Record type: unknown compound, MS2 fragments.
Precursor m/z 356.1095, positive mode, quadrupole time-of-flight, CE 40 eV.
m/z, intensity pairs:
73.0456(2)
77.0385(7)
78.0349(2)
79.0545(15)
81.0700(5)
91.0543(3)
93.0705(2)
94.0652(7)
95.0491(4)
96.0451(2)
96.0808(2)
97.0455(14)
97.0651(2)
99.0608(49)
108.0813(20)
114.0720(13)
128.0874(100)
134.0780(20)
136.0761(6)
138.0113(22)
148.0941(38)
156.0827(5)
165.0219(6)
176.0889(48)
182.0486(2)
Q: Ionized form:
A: [M+H]+
Q: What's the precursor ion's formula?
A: C15H17ClF2N5O+
Q: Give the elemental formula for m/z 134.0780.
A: C6H10F2N+
Q: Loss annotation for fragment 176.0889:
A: C7H5ClN4
Q: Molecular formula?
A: C15H16ClF2N5O
Q: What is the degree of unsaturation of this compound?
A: 9
Q: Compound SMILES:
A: O=C(Cn1nnc(-c2ccc(Cl)cc2)n1)NC1CCCC(F)(F)C1
